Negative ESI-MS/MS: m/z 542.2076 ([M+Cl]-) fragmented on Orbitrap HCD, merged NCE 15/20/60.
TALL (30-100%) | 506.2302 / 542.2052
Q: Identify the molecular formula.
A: C29H29N7O2
Q: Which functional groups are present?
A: amide; tertiary amine; aniline nitrogen; benzene ring; pyridine; pyrimidine
Q: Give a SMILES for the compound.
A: Cc1cc(NC(=O)c2cccc(NC(=O)C=CCN(C)C)c2)ccc1Nc1nccc(-c2cccnc2)n1
Q: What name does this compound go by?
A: JNK-IN-8
